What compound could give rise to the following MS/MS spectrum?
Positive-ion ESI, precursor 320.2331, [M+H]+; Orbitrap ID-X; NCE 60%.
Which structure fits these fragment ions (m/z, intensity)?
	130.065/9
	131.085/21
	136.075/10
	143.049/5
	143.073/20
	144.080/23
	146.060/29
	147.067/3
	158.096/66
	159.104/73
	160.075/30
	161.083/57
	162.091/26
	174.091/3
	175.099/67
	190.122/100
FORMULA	C18H29N3O2
SMILES	COc1c(N)ccc2c1CCCC(N1CCN(CCO)CC1)C2
